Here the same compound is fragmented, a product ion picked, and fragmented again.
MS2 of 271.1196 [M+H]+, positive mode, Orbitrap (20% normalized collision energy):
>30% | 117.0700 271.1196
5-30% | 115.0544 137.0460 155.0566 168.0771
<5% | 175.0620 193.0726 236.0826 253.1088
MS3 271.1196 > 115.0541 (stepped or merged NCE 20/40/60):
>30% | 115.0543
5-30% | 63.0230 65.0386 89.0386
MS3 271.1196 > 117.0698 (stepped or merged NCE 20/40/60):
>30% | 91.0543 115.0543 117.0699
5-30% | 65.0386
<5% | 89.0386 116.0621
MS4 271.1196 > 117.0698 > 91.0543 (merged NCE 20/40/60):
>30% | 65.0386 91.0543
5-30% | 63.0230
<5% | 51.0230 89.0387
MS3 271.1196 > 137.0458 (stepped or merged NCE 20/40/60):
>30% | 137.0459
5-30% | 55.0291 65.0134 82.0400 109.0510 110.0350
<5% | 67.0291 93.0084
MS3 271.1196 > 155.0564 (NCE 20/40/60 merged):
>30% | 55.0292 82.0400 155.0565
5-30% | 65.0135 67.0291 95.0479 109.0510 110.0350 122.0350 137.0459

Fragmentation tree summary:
C14H15N4O2+ -(C5H8N4O2)-> C9H7+
C14H15N4O2+ -(C5H6N4O2)-> C9H9+ -(C2H2)-> C7H7+
C14H15N4O2+ -(C9H10O)-> C5H5N4O+
C14H15N4O2+ -(C9H8)-> C5H7N4O2+
Q: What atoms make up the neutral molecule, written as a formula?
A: C14H14N4O2
Q: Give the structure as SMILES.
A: O=C(NO)c1cnc(NC2(c3ccccc3)CC2)nc1
